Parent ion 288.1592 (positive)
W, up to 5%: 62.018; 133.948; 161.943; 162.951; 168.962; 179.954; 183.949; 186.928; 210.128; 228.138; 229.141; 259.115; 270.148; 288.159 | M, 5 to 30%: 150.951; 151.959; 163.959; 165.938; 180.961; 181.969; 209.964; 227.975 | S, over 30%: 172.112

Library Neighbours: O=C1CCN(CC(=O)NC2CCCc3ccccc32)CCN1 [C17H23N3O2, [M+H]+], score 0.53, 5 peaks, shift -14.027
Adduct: [M+H]+
Formula: C17H21NO3
Precursor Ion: C17H22NO3+
Instrument: Orbitrap ID-X
Collision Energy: NCE 20%
